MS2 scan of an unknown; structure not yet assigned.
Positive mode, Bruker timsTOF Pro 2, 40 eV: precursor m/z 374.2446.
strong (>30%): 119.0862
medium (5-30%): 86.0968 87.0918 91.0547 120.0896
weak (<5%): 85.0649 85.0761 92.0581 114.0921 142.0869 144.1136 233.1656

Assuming [M+H]+, what neutral mass results? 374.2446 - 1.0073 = 373.2373 Da.
formula_candidates=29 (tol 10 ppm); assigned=C21H31N3O3; error=+2.1 ppm; rdbe=8
Main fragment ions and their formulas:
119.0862 C9H11+, loss of C12H21N3O3
87.0918 C4H11N2+, loss of C17H21NO3
86.0968 C5H12N+, loss of C16H20N2O3
85.0649 C5H9O+, loss of C16H23N3O2
Parts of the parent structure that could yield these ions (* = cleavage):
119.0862 *C(C)(C)c1ccccc1
87.0918 *N1CCN(*)CC1
85.0649 *C(=O)C(C)CC
Best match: CCC(C)C(=O)NCC(=O)N1CCN(C(=O)C(C)(C)c2ccccc2)CC1 [C21H31N3O3]
